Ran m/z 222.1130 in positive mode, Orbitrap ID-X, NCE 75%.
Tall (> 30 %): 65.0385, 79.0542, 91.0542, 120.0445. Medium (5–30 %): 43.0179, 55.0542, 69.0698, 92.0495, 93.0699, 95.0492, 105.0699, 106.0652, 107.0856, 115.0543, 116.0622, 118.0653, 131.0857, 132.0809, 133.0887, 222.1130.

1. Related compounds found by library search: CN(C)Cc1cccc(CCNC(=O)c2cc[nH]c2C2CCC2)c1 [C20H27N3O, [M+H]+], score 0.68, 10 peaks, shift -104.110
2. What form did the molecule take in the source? [M+H]+
3. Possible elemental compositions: C12H15NO3 (+2.4 ppm), C9H16FNO4 (-2.8 ppm), C10H17F2NS (+3.4 ppm)
4. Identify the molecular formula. C12H15NO3
5. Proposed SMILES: CC1(C)CCc2[nH]c(=O)c(C(=O)O)cc2C1
